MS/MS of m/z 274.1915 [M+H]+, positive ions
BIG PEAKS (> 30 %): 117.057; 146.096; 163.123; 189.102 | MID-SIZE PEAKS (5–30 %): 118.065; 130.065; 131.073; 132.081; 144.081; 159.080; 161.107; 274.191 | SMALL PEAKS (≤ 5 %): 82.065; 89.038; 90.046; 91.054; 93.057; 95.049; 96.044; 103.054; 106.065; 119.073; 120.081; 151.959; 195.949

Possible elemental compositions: C16H23N3O (+0.4 ppm), C13H24FN3O2 (-3.8 ppm). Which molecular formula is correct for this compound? C16H23N3O. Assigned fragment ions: 189.102 C11H13N2O+; 163.123 C10H15N2+; 161.107 C10H13N2+; 146.096 C10H12N+; 131.073 C9H9N+; 130.065 C9H8N+; 118.065 C8H8N+; 117.057 C8H7N+. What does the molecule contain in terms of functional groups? urea, pyridine, piperidine. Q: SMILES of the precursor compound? O=C(NC1CCCC1)N1CCC(c2ccccn2)CC1. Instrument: Orbitrap ID-X, MSn scans merged into one pseudo-MS2. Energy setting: NCE 20/30/40/60 merged.
